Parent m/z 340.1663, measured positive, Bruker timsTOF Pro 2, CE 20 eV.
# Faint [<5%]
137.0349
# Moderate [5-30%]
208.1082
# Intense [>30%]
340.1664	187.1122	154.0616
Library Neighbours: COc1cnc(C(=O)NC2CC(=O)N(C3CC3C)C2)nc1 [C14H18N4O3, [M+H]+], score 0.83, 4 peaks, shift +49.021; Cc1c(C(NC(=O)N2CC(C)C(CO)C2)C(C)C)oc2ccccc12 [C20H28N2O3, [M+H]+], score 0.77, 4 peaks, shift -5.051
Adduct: [M+H]+
Candidate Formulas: C12H27ClN5O2P (-0.2 ppm), C19H21N3O3 (+2.2 ppm), C14H21F4N3O2 (+6.0 ppm), C9H22ClF4N7 (+8.5 ppm); 44 CHNOPSFCl formulas within 10 ppm
Formula: C19H21N3O3
Precursor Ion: C19H22N3O3+
Fragments: 208.1082 C10H14N3O2+, 187.1122 C13H15O+, 154.0616 C6H8N3O2+
Smiles: Cc1c(C(NC(=O)c2ccc(=O)n(C)n2)C(C)C)oc2ccccc12
